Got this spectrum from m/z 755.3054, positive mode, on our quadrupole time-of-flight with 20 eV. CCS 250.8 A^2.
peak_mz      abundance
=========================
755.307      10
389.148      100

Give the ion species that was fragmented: [2M+Na]+
Which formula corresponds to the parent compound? C21H22N2O4
Annotate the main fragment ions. 389.148 C21H22N2NaO4+
